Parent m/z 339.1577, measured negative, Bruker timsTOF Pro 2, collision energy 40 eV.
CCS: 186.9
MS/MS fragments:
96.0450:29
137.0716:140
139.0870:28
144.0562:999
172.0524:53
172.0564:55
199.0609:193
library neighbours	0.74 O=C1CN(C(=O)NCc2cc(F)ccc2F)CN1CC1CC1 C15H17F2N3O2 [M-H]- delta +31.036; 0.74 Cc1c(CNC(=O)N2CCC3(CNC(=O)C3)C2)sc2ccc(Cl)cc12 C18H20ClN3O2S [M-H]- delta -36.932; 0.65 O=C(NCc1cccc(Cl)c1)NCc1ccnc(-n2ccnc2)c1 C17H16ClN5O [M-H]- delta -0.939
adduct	[M-H]-
neutral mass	340.1648
formula	C17H20N6O2
fragments	199.0609 C10H7N4O-; 144.0562 C8H6N3-; 137.0716 C7H9N2O-
smiles	O=C1CC2(CCN(C(=O)NCc3ccnc(-n4cccn4)c3)C2)CN1
